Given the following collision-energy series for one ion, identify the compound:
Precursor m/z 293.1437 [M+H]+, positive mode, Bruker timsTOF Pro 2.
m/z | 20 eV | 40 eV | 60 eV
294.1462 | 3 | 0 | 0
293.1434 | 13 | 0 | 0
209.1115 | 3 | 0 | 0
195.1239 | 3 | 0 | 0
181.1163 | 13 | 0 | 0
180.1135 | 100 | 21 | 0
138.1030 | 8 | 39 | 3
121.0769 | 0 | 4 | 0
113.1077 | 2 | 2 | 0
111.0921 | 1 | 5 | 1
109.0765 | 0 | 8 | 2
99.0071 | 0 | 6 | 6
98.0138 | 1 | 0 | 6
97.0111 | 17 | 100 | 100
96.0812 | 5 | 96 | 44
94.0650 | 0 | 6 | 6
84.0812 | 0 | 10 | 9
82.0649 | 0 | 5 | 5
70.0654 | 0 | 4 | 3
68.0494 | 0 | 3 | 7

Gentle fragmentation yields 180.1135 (C9H14N3O+) as the main ion, while stronger fragmentation makes 97.0111 (C5H5S+) the main ion.
Give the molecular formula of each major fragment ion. 180.1135 C9H14N3O+, 138.1030 C7H12N3+, 97.0111 C5H5S+, 96.0812 C6H10N+, 84.0812 C5H10N+. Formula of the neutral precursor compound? C14H20N4OS. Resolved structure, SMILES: Cc1nc(CN2CCCC(NCc3cccs3)C2)no1.
